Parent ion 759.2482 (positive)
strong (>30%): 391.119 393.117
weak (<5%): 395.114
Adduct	[2M+Na]+
Formula	C21H21ClN2O2
Instrument	Bruker timsTOF Pro 2
Collision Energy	40 eV
Ccs	276.8
